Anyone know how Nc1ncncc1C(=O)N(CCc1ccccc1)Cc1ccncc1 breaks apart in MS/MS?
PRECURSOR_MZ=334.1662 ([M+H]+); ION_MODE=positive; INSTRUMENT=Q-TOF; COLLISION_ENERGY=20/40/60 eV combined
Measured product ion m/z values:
S, >30%: [334.168]
M, 5-30%: [105.071 / 212.132 / 121.077 / 213.139 / 122.036]
W, <5%: [80.050 / 107.061]
Ion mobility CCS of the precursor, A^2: 178.6
